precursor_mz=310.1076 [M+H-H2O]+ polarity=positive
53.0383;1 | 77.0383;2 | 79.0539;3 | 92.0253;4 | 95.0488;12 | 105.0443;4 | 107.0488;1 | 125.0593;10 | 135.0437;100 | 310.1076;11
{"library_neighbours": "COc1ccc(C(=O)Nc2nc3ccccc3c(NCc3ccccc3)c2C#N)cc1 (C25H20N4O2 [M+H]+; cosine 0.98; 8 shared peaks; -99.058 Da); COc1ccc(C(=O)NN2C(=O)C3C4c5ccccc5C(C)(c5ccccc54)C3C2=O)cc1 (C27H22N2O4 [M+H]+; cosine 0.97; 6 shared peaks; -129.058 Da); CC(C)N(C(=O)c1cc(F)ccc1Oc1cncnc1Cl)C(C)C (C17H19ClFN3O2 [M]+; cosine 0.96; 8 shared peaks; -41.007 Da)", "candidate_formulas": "C18H17NO5 (+0.7 ppm), C13H18ClN5O3 (+3.3 ppm), C11H15ClFN9 (-4.3 ppm); 23 CHNOPSFCl formulas within 5 ppm", "formula": "C18H17NO5", "fragments": "135.0437 C8H7O2+, 95.0488 C6H7O+, 92.0253 C6H4O+", "diagnostic_ions": "135.0437 = methylenedioxybenzyl or methoxybenzoyl; 77.0383 = phenyl", "smiles": "COc1ccc(C(=O)NCC(O)(c2ccoc2)c2ccco2)cc1", "instrument": "Orbitrap ID-X", "collision_energy": "merged NCE 15/20/60"}
